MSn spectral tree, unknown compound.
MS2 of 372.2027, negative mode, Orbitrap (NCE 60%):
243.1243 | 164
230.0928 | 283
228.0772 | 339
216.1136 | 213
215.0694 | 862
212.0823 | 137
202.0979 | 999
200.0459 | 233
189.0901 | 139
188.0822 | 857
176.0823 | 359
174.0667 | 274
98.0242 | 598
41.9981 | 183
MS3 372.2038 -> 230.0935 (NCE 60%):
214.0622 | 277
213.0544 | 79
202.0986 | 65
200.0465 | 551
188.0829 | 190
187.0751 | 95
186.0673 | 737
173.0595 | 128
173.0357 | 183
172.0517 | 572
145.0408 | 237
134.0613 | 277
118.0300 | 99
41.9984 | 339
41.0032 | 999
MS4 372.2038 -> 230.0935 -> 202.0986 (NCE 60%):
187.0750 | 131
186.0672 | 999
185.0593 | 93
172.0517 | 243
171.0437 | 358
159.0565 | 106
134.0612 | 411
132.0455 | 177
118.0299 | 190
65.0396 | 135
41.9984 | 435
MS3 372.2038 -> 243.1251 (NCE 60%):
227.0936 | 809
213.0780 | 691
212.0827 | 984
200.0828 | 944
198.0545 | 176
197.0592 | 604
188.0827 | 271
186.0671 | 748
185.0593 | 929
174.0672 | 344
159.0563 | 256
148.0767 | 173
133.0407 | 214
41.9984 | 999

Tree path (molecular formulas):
C19H26N5O3- -(C7H14N2O)-> C12H12N3O2- -(CO)-> C11H12N3O-
C19H26N5O3- -(C6H11NO2)-> C13H15N4O-
1. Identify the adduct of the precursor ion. [M-H]-
2. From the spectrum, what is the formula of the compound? C19H27N5O3
3. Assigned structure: O=C(CCc1c(C)c2c(C)nn(C)c2[nH]c1=O)NCC(=O)N1CCCCC1
